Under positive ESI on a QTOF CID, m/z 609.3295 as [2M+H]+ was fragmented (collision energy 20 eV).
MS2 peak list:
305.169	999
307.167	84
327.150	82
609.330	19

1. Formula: C17H24N2OS
2. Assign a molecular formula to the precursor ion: C34H49N4O2S2+
3. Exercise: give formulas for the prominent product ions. 305.169 C17H25N2OS+
